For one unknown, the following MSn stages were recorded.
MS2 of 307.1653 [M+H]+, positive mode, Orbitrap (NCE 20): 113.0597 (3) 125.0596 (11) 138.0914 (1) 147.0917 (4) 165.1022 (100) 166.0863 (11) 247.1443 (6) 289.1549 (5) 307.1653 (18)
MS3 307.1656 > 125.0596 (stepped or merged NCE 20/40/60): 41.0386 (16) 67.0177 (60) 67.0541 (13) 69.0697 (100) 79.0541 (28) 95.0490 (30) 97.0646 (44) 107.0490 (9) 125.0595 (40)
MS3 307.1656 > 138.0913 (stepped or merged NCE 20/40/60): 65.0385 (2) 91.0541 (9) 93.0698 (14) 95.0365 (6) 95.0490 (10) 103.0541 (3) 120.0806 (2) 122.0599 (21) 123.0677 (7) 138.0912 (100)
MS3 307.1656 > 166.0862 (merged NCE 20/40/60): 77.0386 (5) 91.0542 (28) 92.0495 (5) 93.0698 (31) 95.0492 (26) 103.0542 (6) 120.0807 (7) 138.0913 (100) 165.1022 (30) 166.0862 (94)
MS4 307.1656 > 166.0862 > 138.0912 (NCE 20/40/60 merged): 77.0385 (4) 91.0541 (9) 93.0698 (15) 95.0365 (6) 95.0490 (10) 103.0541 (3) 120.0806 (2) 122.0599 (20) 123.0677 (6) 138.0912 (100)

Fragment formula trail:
C16H23N2O4+ -(C9H14N2O2)-> C7H9O2+
Chemical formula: C16H22N2O4
Top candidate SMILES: CC(C)c1ccc(C(=O)NC2(CC(=O)O)CCOCC2)nc1
